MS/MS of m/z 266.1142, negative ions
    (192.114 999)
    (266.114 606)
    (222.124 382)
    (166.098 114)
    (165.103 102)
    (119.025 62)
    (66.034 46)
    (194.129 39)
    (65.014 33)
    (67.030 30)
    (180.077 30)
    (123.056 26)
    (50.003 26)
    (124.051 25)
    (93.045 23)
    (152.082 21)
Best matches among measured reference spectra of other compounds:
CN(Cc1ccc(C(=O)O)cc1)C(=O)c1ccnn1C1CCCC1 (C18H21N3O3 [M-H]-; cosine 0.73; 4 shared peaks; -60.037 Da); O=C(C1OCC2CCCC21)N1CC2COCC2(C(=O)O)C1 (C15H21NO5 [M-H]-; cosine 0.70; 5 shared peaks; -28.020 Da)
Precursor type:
[M-H]-
Neutral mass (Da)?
267.1219
Formulas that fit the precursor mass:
C10H19F2N3OS (-0.8 ppm), C7H18ClN7O2 (+1.6 ppm), C12H17N3O4 (-1.6 ppm), C12H23ClFNS (-3.4 ppm), C12H20ClF2NO (+5.0 ppm); 6 CHNOPSFCl formulas within 5 ppm
Molecular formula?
C12H17N3O4
Q: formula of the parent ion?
C12H16N3O4-
Predicted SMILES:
CCCN(CC(=O)O)C(=O)c1cnc2n1CCOC2
Which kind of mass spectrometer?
Orbitrap ID-X
Energy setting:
NCE 20/30/60 merged
